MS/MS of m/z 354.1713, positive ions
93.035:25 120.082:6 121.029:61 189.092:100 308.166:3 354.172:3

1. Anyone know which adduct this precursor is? [M+H]+
2. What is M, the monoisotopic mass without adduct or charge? 353.1627
3. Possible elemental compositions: C21H23NO4 (+3.7 ppm), C10H23N7O7 (-5.3 ppm), C13H22F3N5O3 (-9.8 ppm); 50 CHNOPSFCl formulas within 10 ppm
4. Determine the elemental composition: C21H23NO4
5. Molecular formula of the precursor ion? C21H24NO4+
6. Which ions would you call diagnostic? 120.082 = phenylalanine immonium
7. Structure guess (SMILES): O=C(NC(Cc1ccccc1)C(=O)O)c1cccc(OC2CCCC2)c1
8. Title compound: (2R)-2-{[3-(cyclopentyloxy)phenyl]formamido}-3-phenylpropanoic acid
9. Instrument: Bruker timsTOF Pro 2
10. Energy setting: stepped 20/40/60 eV
11. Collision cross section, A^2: 188.0
